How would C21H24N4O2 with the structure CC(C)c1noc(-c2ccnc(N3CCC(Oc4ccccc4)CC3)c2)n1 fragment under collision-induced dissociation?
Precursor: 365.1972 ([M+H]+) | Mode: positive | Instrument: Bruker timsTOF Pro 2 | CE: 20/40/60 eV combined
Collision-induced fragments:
strong (>30%): 175.062 229.109 365.199
medium (5-30%): 131.061 132.068 133.040 159.069 160.100 201.078 217.109 271.156 323.151
